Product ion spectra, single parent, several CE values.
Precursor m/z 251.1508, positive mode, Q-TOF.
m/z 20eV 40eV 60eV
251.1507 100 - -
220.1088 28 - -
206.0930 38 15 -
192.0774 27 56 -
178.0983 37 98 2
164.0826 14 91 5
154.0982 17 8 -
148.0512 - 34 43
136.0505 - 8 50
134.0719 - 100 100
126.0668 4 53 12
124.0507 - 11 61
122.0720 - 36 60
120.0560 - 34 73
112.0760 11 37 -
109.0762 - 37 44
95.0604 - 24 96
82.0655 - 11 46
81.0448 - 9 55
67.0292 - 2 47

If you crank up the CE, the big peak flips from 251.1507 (C12H19N4O2+) to 134.0719 (C7H8N3+).
In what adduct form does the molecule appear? [M+H]+
Give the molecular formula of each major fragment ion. 220.1088 C11H14N3O2+, 206.0930 C10H12N3O2+, 192.0774 C9H10N3O2+, 178.0983 C9H12N3O+, 164.0826 C8H10N3O+, 154.0982 C7H12N3O+, 148.0512 C7H6N3O+, 136.0505 C6H6N3O+
Empirical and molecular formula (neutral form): C12H18N4O2
SMILES: CCOc1cncc(NC2CCC(=O)N(C)C2)n1
